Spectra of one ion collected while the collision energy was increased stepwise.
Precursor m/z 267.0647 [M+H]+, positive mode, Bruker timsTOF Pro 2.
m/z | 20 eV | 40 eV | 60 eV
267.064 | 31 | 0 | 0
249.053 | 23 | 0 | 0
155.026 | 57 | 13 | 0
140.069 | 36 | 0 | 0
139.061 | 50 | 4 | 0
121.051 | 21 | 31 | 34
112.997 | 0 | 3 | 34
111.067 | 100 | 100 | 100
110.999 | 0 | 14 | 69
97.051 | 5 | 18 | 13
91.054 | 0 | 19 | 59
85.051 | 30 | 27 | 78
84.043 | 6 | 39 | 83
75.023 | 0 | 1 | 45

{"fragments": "249.053 C11H10ClN4O+; 155.026 C8H8ClO+; 139.061 C5H7N4O+; 121.051 C5H5N4+; 111.067 C4H7N4+; 110.999 C6H4Cl+; 97.051 C3H5N4+; 91.054 C7H7+", "formula": "C11H11ClN4O2", "smiles": "CC(Oc1cccc(Cl)c1)C(=O)Nc1nnc[nH]1"}
